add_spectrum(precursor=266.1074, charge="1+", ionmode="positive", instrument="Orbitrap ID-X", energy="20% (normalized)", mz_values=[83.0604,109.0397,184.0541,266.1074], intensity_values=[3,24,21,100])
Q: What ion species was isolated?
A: [M+H]+
Q: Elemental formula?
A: C11H15N5OS
Q: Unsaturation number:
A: 7
Q: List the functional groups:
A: amide; pyrazole
Q: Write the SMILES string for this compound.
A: c1(CC(C)C)nnc(NC(=O)c2ccnn2C)s1
